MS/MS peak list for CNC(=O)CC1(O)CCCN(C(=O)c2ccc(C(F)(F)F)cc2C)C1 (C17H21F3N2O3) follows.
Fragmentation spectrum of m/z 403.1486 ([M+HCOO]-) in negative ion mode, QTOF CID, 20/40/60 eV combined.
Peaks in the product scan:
159.0429, 15 "C8H6F3-"
266.0799, 5 "C14H11F3NO-"
284.0905, 100 "C14H13F3NO2-"
357.1425, 35 "C17H20F3N2O3-"
